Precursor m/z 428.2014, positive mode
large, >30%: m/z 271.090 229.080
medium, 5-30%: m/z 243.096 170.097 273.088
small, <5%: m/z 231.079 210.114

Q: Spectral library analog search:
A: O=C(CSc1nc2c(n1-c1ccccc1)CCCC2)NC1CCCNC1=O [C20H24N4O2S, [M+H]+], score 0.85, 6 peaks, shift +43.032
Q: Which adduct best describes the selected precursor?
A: [M+H]+
Q: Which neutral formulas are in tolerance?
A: C18H32F3N3OS2 (+0.5 ppm), C13H27F6N7S (-2.7 ppm), C23H29N3O3S (+2.7 ppm), C19H35ClFNO4S (-4.2 ppm), C20H30ClF4NO2 (+9.4 ppm); 121 CHNOPSFCl formulas within 10 ppm
Q: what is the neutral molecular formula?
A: C23H29N3O3S
Q: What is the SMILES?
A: CCOC(=O)C1CCN(C(=O)CSc2nc3c(n2-c2ccccc2)CCCC3)CC1
Q: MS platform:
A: Bruker timsTOF Pro 2
Q: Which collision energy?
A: 40 eV
Q: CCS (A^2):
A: 208.8
